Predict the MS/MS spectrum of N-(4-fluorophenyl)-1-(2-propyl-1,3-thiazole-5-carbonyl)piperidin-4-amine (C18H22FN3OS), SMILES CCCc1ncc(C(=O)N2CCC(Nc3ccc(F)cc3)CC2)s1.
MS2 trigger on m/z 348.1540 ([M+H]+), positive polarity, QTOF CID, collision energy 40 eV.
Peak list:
> [83.991, 24]
> [126.038, 988]
> [154.032, 1000]
> [237.106, 25]
CCS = 185.5
